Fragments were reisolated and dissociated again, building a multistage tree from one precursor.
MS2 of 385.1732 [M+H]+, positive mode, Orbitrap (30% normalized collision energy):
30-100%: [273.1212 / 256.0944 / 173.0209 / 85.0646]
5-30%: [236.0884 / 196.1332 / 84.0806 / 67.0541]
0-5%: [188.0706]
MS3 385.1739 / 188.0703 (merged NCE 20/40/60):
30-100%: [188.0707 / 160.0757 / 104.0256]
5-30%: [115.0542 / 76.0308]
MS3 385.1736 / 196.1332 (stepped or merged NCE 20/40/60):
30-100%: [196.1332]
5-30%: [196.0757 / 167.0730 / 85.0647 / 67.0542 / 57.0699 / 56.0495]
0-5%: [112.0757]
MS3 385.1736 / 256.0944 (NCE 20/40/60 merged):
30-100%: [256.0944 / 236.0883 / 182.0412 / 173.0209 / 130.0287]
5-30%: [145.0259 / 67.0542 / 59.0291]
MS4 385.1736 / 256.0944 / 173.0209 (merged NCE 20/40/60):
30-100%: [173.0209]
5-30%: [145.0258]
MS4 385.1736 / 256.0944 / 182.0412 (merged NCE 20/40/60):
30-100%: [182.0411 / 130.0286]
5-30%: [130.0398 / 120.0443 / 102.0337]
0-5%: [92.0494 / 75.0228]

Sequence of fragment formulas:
C19H24F3N2O3+, minus C8H6F3NO gives C11H18NO2+
C19H24F3N2O3+, minus C6H11NO2 gives C13H13F3NO+, minus C5H9N gives C8H4F3O+
C19H24F3N2O3+, minus C6H11NO2 gives C13H13F3NO+, minus C4H7F gives C9H6F2NO+
What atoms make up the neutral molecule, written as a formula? C19H23F3N2O3
Elucidated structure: O=C(NC1CCN(C(=O)c2ccccc2C(F)(F)F)CC1)C1CCOCC1
